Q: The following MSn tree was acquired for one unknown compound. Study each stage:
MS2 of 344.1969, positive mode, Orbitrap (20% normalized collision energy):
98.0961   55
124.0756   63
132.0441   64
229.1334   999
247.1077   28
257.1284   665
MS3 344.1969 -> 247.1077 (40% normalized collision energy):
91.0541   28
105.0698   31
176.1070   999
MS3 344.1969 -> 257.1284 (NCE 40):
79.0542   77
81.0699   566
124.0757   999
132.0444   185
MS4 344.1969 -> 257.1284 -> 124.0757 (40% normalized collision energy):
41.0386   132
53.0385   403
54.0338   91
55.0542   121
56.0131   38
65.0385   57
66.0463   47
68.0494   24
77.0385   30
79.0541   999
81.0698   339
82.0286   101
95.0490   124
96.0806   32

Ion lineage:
C19H26N3O3+ -(C6H11N)-> C13H15N2O3+
C19H26N3O3+ -(C4H9NO)-> C15H17N2O2+ -(C8H7NO)-> C7H10NO+
- Adduct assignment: [M+H]+
- What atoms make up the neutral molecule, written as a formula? C19H25N3O3
- What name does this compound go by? N-[2-(morpholin-4-yl)-2-oxo-1-phenylethyl]-2-azabicyclo[4.1.0]heptane-2-carboxamide
- SMILES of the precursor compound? O=C(C(NC(=O)N1CCCC2CC21)c1ccccc1)N1CCOCC1
